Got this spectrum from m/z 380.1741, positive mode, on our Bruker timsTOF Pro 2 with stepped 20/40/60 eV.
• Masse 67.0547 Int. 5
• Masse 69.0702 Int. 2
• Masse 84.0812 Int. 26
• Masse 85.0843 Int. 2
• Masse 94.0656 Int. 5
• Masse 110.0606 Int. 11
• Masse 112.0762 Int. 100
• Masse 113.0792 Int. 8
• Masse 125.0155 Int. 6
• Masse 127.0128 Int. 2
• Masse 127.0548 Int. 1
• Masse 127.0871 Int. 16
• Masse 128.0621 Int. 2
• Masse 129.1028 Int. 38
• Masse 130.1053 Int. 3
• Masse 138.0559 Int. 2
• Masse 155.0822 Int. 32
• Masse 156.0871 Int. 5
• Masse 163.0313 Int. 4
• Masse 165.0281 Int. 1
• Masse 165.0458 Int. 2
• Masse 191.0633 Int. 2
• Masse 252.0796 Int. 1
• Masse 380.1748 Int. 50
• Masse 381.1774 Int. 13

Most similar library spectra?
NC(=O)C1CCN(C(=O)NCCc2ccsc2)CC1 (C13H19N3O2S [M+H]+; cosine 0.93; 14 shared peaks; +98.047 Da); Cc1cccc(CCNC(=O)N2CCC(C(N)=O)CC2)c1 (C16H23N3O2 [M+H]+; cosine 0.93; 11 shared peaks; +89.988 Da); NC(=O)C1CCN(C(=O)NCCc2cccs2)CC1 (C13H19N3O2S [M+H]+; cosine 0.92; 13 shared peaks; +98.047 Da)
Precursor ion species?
[M+H]+
Candidate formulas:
C16H29NO7S (+0.9 ppm), C15H27FN3O5P (-1.1 ppm), C19H26ClN3O3 (+1.5 ppm), C16H27ClFN3O4 (-1.6 ppm); 80 CHNOPSFCl formulas within 10 ppm
Elemental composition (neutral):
C19H26ClN3O3
MS2 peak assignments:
155.0822 C7H11N2O2+, 129.1028 C6H13N2O+, 112.0762 C6H10NO+
Which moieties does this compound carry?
amide, urea, benzene ring, piperidine, aryl chloride
SMILES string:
NC(=O)C1CCN(C(=O)NCC2(c3cccc(Cl)c3)CCOCC2)CC1
